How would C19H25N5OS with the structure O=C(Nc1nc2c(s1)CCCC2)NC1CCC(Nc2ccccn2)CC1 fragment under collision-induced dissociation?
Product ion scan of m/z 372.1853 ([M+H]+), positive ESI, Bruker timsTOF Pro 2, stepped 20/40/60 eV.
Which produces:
strong (>30%): 95.061 155.065 192.150 218.129
medium (5-30%): 78.034 79.055 81.070 127.033 175.123 181.044 372.185
weak (<5%): 77.038 113.043 157.061 278.132
CCS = 195.6
